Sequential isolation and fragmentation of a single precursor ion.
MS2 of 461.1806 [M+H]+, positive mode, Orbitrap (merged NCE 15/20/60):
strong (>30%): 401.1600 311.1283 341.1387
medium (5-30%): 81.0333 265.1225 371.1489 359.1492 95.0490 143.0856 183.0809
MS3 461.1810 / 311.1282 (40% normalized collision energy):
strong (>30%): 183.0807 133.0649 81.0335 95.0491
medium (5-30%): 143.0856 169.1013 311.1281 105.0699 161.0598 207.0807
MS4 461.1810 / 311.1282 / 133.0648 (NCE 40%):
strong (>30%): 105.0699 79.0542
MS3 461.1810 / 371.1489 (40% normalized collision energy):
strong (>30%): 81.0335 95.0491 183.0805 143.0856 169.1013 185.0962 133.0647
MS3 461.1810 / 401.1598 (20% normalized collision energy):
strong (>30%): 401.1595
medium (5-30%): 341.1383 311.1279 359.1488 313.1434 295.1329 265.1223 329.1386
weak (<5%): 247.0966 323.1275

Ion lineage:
C24H29O9+, minus C5H10O5 gives C19H19O4+, minus C10H10O3 gives C9H9O+
C24H29O9+, minus C3H6O3 gives C21H23O6+
C24H29O9+, minus C2H4O2 gives C22H25O7+
Formula: C24H28O9
Smiles: c1(C2CC3(C(=O)O2)C(C)CC(=O)C2(COC(C)=O)C3CCC(OC(C)=O)C23CO3)ccoc1
Name: Teucryeminone
